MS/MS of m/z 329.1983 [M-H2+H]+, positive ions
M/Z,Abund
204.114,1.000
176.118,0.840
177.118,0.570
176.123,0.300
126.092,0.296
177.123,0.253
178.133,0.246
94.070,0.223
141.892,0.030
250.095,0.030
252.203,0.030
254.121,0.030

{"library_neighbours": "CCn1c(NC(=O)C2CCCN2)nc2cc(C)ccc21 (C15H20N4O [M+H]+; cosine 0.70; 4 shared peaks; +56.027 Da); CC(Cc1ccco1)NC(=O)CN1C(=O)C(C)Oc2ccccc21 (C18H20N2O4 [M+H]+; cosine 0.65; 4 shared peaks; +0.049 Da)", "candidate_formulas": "C17H31ClN2O2 (-2.2 ppm), C18H26N4O2 (+3.3 ppm), C15H30ClF3N2 (+5.2 ppm), C17H30O6 (+7.4 ppm), C23H26N2 (-8.9 ppm); 19 CHNOPSFCl formulas within 10 ppm", "formula": "C18H26N4O2", "smiles": "CN(C)c1nccc2c1CN(C(=O)C13CNCC1CCOC3)CC2", "instrument": "Bruker timsTOF Pro 2", "collision_energy": "40 eV"}
